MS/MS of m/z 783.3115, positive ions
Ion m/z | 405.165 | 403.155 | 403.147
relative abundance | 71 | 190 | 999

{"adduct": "[2M+Na]+", "formula": "C19H20N6O3", "instrument": "Bruker timsTOF Pro 2", "collision_energy": "40 eV", "ccs": "274.3"}
